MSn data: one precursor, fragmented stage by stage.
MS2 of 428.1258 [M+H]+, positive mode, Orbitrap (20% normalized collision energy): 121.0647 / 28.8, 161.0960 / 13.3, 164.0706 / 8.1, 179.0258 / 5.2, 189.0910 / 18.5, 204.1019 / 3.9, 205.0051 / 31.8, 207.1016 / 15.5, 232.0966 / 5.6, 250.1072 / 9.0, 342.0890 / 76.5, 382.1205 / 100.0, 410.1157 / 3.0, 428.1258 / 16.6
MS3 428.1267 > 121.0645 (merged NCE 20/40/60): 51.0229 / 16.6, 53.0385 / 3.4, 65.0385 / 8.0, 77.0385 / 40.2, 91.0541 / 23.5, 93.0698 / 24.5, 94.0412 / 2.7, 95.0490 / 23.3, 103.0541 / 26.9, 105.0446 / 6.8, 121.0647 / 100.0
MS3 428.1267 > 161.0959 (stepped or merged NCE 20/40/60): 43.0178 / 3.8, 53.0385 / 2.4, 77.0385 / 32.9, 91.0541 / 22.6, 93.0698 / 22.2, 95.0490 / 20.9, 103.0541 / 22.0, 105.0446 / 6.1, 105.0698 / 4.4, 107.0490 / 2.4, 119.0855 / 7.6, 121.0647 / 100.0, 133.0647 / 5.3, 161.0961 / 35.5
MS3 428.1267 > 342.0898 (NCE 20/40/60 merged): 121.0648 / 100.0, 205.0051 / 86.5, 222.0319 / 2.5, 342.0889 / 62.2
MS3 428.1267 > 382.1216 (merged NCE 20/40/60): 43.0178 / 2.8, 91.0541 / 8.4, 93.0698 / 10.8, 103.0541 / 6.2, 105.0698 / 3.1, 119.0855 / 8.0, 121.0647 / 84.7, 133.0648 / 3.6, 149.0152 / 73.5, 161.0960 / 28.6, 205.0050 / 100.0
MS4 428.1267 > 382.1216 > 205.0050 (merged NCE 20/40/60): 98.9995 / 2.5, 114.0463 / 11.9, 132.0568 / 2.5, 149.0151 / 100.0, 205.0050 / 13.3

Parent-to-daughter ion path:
C23H23ClNO5+ -(C15H14ClNO4)-> C8H9O+
C23H23ClNO5+ -(C12H10ClNO4)-> C11H13O+
C23H23ClNO5+ -(C4H6O2)-> C19H17ClNO3+
C23H23ClNO5+ -(CH2O2)-> C22H21ClNO3+ -(C11H15NO)-> C11H6ClO2+
Question: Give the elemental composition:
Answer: C23H22ClNO5
Question: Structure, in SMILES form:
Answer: CC(C)(Oc1ccc(CCNC(=O)c2ccc(-c3ccc(Cl)cc3)o2)cc1)C(=O)O
